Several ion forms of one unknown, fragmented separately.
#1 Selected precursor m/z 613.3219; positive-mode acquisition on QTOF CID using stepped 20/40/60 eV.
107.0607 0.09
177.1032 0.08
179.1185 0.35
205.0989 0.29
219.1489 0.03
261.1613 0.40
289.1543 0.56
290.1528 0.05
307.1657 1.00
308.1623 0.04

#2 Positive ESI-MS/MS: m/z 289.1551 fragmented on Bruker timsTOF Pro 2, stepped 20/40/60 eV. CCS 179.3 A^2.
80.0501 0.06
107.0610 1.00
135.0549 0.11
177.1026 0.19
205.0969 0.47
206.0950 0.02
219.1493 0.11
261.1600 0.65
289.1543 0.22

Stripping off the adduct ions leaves 306.1573 from 613.3219 as [2M+H]+; 306.1584 from 289.1551 as [M+H-H2O]+.
FORMULA	C16H22N2O4
FRAGMENTS	from the [M+H-H2O]+ precursor, 261.1600 C15H21N2O2+; 205.0969 C11H13N2O2+; 177.1026 C10H13N2O+; 135.0549 C7H7N2O+; 107.0610 C6H7N2+
SMILES	CC(C)C(=O)Nc1ccc(NC(=O)CC(C)(C)C(=O)O)cc1
